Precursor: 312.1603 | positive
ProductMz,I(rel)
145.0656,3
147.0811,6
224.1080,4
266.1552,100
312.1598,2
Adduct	[M+H]+
Formula	C19H21NO3
Precursor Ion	C19H22NO3+
Fragments	266.1552 C18H20NO+, 224.1080 C15H14NO+, 147.0811 C10H11O+, 145.0656 C10H9O+
Smiles	CC(C)c1ccccc1C(=O)Nc1cccc(C(C)C(=O)O)c1
Instrument	Bruker timsTOF Pro 2
Collision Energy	20 eV
Ccs	177.3
